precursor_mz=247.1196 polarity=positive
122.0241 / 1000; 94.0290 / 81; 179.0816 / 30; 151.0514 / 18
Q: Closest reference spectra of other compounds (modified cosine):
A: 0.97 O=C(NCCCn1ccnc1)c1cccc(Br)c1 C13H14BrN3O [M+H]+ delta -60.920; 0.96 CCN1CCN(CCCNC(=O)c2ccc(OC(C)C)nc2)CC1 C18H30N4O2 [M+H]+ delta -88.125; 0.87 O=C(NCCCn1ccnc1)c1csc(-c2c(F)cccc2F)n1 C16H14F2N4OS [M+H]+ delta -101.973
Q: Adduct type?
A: [M+H]+
Q: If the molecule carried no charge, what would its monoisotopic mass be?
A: 246.1117
Q: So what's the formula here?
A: C12H14N4O2
Q: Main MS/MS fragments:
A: 179.0816 C9H11N2O2+; 122.0241 C6H4NO2+; 94.0290 C5H4NO+
Q: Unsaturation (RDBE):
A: 8
Q: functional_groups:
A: amide; pyridine; imidazole
Q: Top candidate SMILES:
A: c1cc(C(=O)NCCCn2ccnc2)cnc1O
Q: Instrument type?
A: Bruker timsTOF Pro 2
Q: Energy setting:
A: 40 eV
Q: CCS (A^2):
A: 158.7
